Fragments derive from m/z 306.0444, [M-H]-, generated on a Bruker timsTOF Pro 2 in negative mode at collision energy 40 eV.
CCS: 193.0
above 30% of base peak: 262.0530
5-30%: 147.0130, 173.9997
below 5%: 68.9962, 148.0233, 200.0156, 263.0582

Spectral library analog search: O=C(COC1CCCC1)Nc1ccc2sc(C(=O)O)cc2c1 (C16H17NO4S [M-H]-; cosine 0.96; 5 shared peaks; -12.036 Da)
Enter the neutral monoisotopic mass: 307.0514
Formulas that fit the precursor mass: C14H13NO5S (+0.8 ppm), C12H15F2NO2S2 (+1.5 ppm), C13H11FN3O3P (-1.7 ppm), C14H11ClFN3O2 (-2.3 ppm); 62 CHNOPSFCl formulas within 10 ppm
What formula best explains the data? C14H13NO5S
Which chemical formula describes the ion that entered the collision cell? C14H12NO5S-
Number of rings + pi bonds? 9
Output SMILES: O=C(O)c1cc2cc(NC(=O)C3COCCO3)ccc2s1
